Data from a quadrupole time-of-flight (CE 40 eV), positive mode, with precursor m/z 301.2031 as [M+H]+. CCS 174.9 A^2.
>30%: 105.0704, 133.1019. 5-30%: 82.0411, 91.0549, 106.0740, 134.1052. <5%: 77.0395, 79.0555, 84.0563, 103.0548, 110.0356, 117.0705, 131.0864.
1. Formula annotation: C17H24N4O
2. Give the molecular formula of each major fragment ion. 133.1019 C10H13+; 131.0864 C10H11+; 110.0356 C4H4N3O+; 105.0704 C8H9+; 103.0548 C8H7+; 91.0549 C7H7+; 82.0411 C3H4N3+
3. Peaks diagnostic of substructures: 91.0549 = benzyl/tropylium, 77.0395 = phenyl
4. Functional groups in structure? amide, benzene ring
5. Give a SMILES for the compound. CCc1ccc(CCNC(=O)Cc2nncn2C(C)C)cc1
